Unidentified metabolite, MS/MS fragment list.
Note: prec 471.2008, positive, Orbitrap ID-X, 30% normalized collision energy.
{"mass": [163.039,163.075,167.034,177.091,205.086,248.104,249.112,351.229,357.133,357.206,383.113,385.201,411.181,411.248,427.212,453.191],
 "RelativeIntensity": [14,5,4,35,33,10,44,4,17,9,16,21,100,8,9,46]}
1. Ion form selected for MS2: [M+H]+
2. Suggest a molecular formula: C26H30O8
3. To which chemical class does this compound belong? Phenylpropanoids and polyketides > Depsides and depsidones
4. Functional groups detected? carboxylic acid, lactone, ketone, phenol, benzene ring
5. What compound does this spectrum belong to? Physodic acid
6. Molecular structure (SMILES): CCCCCC(=O)Cc1cc(O)cc2c1C(=O)Oc1cc(O)c(C(=O)O)c(CCCCC)c1O2
7. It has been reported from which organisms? Hypogymnia vittata, Hypogymnia tubulosa, Hypogymnia physodes, Hypogymnia enteromorphoides
